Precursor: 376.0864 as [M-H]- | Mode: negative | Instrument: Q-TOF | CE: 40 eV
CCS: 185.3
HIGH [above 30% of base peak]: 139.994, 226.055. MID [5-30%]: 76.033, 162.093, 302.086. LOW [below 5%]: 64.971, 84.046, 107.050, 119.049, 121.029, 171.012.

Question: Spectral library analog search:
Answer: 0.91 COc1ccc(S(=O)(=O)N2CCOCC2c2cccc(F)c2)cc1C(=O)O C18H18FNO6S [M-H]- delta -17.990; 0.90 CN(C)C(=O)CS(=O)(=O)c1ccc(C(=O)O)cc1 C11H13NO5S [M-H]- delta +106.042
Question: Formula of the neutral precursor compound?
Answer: C18H19NO6S
Question: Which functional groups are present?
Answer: carboxylic acid; methoxy; sulfonamide; benzene ring; morpholine
Question: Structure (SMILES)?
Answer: COc1ccc(S(=O)(=O)N2CCOCC2c2ccccc2)cc1C(=O)O
